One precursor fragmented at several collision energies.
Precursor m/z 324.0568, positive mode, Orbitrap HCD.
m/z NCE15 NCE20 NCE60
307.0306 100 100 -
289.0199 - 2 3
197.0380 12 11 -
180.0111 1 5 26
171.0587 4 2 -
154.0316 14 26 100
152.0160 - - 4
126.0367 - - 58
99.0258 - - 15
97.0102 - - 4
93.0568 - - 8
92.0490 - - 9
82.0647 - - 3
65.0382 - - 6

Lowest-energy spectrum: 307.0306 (C14H12ClN2O2S+) on top. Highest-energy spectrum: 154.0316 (C7H8NOS+) on top.
ADDUCT	[M+H]+
FRAGMENTS	307.0306 C14H12ClN2O2S+, 197.0380 C8H9N2O2S+, 180.0111 C8H6NO2S+, 154.0316 C7H8NOS+, 126.0367 C6H8NS+
FORMULA	C14H14ClN3O2S
SMILES	c1(NC(=O)Nc2sc(C)c(C)c2C(N)=O)ccc(Cl)cc1
